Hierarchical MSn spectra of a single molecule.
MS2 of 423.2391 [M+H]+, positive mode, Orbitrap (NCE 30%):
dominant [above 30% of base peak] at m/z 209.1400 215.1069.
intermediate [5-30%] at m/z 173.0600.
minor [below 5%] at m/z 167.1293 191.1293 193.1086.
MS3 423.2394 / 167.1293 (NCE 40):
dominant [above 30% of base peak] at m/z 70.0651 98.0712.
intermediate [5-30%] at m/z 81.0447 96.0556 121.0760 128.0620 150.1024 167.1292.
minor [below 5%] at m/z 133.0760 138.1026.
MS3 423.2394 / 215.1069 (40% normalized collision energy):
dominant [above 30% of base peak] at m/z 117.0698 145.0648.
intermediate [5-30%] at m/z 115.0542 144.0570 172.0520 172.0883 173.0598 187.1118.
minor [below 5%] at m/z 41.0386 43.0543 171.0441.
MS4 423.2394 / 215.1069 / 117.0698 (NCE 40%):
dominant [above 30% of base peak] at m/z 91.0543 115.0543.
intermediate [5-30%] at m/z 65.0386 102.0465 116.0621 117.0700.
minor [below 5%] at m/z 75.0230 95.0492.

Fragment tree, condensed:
C24H31N4O3+, minus C16H16O3 gives C8H15N4+
C24H31N4O3+, minus C10H16N4O gives C14H15O2+, minus C5H6O2 gives C9H9+
1. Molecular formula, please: C24H30N4O3
2. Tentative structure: CC(=O)Nc1cn[nH]c1C1CCCN(C(=O)Cc2coc3cc(C)c(C(C)C)cc23)C1
